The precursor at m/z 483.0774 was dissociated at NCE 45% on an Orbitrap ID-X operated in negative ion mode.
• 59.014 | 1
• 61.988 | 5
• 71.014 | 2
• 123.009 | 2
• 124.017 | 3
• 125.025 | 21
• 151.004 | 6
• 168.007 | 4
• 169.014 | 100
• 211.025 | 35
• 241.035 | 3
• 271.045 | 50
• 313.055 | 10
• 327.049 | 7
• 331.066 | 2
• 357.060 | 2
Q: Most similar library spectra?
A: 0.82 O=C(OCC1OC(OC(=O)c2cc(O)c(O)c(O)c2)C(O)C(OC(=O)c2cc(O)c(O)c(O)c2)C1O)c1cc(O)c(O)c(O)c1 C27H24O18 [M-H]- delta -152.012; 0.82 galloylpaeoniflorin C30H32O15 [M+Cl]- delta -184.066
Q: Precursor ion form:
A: [M-H]-
Q: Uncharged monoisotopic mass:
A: 484.0853
Q: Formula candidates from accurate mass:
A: C20H20O14 (-1.3 ppm), C13H19F2N8O6PS (-1.5 ppm), C20H24Cl2F2O7 (-4.2 ppm); 246 CHNOPSFCl formulas within 5 ppm
Q: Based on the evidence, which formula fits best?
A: C20H20O14
Q: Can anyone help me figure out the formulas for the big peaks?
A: 313.055 C13H13O9-, 271.045 C11H11O8-, 211.025 C9H7O6-, 169.014 C7H5O5-, 125.025 C6H5O3-
Q: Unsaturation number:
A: 11
Q: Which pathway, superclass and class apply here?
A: Shikimates and Phenylpropanoids > Phenolic acids (C6-C1) > Gallotannins
Q: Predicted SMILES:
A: O=C(OCC1OC(OC(=O)c2cc(O)c(O)c(O)c2)C(O)C(O)C1O)c1cc(O)c(O)c(O)c1
Q: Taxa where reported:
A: Phyllanthus emblica, Terminalia chebula, Vachellia tortilis, among others
